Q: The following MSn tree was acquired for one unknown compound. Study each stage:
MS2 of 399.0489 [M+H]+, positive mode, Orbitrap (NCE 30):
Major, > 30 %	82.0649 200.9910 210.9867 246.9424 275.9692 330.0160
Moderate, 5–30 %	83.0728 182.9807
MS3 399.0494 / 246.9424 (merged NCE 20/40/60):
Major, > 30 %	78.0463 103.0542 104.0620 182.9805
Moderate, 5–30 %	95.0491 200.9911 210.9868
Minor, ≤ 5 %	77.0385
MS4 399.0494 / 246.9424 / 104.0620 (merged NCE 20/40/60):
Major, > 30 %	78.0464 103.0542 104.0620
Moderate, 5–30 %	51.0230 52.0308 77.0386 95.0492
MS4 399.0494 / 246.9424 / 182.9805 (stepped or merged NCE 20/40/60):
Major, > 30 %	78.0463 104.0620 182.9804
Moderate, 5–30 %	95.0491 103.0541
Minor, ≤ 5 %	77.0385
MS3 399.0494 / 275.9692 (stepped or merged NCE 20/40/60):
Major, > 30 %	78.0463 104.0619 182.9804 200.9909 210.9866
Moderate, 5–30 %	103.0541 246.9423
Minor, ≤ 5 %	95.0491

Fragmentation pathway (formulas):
C15H20BrN4O2S+, minus C7H12N4 gives C8H8BrO2S+, minus BrO2S gives C8H8+
C15H20BrN4O2S+, minus C7H12N4 gives C8H8BrO2S+, minus O2S gives C8H8Br+
C15H20BrN4O2S+, minus C6H9N3 gives C9H11BrNO2S+
FORMULA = C15H19BrN4O2S
SMILES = Cc1cc(Br)cc(C)c1S(=O)(=O)N1CCCC(n2cncn2)C1
